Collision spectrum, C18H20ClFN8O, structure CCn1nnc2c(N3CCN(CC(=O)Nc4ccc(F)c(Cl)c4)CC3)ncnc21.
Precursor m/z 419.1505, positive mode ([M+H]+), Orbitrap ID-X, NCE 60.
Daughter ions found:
STRONG (over 30%)	135.0662 191.1037 [C8H11N6+] 217.1196 [C10H13N6+]
MEDIUM (5 to 30%)	56.0492 [C3H6N+] 80.0491 [C5H6N+] 81.0443 [C4H5N2+] 82.0647 [C5H8N+] 94.0395 108.0553 134.0709 136.0502 161.0818
